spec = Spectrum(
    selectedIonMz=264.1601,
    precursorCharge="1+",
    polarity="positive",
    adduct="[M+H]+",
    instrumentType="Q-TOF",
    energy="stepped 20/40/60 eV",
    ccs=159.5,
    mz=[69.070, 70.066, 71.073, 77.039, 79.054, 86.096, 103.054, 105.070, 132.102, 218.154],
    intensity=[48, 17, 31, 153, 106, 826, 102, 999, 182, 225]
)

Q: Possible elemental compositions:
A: C12H22FNO4 (-1.8 ppm), C15H21NO3 (+2.6 ppm), C13H23F2NS (+3.4 ppm), C13H18FN5 (-6.8 ppm), C8H18FN7O2 (+8.4 ppm); 8 CHNOPSFCl formulas within 10 ppm
Q: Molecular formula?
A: C15H21NO3
Q: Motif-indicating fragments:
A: 77.039 = phenyl
Q: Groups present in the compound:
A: carboxylic acid, amide, benzene ring
Q: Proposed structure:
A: Cc1ccccc1CC(=O)NC(C(=O)O)C(C)(C)C
